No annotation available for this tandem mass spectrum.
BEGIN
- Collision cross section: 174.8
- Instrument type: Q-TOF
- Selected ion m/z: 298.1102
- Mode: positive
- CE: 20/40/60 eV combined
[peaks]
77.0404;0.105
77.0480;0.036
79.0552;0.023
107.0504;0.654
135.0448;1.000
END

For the [M+H]+ case the neutral comes to 298.1102 - 1.0073 = 297.1029 Da.
We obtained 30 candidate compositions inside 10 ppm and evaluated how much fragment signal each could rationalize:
C11H17F2NO6 +1.8 ppm, 100%
C14H19NO4S -1.9 ppm, 100%
C12H13F2N5O2 -2.7 ppm, 100%
C17H15NO4 +9.5 ppm, 100%
Product-ion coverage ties C14H19NO4S with C17H15NO4; formula assigned as C14H19NO4S (-1.9 ppm, RDBE 6).
Going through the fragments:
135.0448 C8H7O2+, loss of C6H13NO2S
107.0504 C7H7O+, loss of C7H13NO3S
77.0404 C3H9S+, loss of C11H11NO4
Pretty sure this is CC(C)C1(S(=O)(=O)NCc2ccc(C(=O)O)cc2)CC1 - formula checks out as C14H19NO4S.
